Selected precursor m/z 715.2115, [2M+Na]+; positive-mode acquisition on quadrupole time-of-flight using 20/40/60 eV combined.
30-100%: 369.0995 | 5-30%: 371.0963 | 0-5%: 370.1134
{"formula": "C16H18N4O3S", "smiles": "C=CCn1cnnc1SCC(=O)Nc1ccc2c(c1)OCCCO2"}
